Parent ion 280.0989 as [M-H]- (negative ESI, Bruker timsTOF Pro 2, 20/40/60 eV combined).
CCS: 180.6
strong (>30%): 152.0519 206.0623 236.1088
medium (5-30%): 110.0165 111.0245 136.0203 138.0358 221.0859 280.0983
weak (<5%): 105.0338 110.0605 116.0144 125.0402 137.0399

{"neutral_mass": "281.1063", "formula": "C14H16FNO4", "rdbe": "7", "groups": "carboxylic acid, amide, methoxy, benzene ring, aryl fluoride", "smiles": "COc1ccc(C(C)NC(=O)C2(C(=O)O)CC2)cc1F"}
